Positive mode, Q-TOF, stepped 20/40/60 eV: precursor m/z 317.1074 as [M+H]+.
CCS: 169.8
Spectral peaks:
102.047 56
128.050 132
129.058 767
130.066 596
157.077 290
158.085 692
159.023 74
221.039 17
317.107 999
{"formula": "C15H16N4O2S", "name": "1-ethyl-N-methyl-N-(quinolin-2-yl)-1H-pyrazole-4-sulfonamide", "smiles": "c1cccc2nc(N(C)S(=O)(=O)c3cnn(CC)c3)ccc12"}
